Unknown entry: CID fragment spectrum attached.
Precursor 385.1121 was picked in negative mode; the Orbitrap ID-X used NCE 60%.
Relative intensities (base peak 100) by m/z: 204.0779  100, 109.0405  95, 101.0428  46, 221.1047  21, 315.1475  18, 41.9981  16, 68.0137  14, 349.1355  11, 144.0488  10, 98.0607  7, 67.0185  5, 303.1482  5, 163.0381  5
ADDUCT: [M+Cl]-
FORMULA: C16H22N4O3S
SMILES: c1c(C(=O)N2CCC(NC(=O)C3CCCSC3)C2)nc(C)[nH]c1=O
NAME: N-[(3R)-1-(2-methyl-6-oxo-1,6-dihydropyrimidine-4-carbonyl)pyrrolidin-3-yl]thiane-3-carboxamide
